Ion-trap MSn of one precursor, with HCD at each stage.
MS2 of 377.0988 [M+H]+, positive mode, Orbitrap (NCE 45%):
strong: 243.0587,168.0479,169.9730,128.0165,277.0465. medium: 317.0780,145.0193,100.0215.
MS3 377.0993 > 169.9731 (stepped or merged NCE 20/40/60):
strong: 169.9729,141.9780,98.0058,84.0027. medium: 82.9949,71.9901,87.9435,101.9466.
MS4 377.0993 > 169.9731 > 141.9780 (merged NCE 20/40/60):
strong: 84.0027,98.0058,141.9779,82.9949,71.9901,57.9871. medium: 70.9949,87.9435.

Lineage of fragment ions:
C18H21N2O3S2+ -(C12H17NO2)-> C6H4NOS2+ -(CO)-> C5H4NS2+
1. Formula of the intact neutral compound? C18H20N2O3S2
2. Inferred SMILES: CCC(Sc1nc2c(c(=O)n1-c1ccc(C)cc1)SCC2)C(=O)OC
